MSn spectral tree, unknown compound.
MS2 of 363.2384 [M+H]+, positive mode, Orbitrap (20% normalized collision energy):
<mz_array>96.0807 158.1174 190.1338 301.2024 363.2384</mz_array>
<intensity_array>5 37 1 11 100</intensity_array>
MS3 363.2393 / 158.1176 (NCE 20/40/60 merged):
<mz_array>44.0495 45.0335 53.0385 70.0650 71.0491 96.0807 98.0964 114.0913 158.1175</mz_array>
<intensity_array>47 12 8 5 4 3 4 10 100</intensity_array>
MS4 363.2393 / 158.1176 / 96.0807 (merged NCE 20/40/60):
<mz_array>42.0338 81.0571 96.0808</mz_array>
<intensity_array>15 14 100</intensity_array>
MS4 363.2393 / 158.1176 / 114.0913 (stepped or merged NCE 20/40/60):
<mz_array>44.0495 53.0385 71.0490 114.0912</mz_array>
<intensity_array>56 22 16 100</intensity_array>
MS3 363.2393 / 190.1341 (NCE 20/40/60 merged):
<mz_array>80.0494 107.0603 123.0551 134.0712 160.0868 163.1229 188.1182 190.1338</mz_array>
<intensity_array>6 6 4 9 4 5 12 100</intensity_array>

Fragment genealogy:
C19H31N4O3+, minus C11H15N3O gives C8H16NO2+, minus C2H6O2 gives C6H10N+
C19H31N4O3+, minus C11H15N3O gives C8H16NO2+, minus C2H4O gives C6H12NO+
C19H31N4O3+, minus C8H15NO3 gives C11H16N3+
Molecular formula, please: C19H30N4O3. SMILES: O=C(CN1CCC(OCCO)CC1)Nc1ccc(N2CCCCC2)nc1.
